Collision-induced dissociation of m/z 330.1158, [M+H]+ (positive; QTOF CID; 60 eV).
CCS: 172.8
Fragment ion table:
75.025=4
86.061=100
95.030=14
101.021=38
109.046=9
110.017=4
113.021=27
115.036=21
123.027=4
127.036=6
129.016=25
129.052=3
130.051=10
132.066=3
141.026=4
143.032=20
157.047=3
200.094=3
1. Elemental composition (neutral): C15H17F2NO5
2. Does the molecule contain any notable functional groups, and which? carboxylic acid; amide; benzene ring; morpholine; aryl fluoride
3. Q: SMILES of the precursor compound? O=C(O)C1COCCN1C(=O)CCCOc1ccc(F)cc1F
